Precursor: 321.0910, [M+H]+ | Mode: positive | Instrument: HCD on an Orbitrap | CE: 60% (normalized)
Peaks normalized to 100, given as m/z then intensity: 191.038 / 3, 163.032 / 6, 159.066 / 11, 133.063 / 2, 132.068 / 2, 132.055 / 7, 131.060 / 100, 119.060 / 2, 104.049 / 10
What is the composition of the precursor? C16H13N6S+
Peak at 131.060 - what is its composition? C8H7N2+
What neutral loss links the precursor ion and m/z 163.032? C8H6N4
Suggest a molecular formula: C16H12N6S
Structure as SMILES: c1ccc2[nH]c(CSc3n[nH]c4nc5ccccc5n34)nc2c1
